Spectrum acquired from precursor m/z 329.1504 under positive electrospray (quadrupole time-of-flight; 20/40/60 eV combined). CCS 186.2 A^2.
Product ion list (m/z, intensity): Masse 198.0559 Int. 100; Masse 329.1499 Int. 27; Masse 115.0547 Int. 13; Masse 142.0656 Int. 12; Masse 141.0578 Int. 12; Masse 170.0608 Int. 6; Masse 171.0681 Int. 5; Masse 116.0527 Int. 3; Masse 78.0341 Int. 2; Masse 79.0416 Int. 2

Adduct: [M+H]+
Formula: C18H20N2O4
Rdbe: 10
Smiles: COCC1CN(C(=O)c2ccc(Oc3cccnc3)cc2)CCO1
